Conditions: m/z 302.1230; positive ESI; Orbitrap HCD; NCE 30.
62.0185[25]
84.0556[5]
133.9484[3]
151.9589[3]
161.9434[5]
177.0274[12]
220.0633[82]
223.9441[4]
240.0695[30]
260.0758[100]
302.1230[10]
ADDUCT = [M+H]+
NEUTRAL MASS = 301.1150
FORMULA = C12H14F3N5O
FRAGMENTS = 260.0758 C9H9F3N5O+; 240.0695 C9H8F2N5O+; 220.0633 C9H7FN5O+; 177.0274 C6H4F3N2O+; 84.0556 C3H6N3+
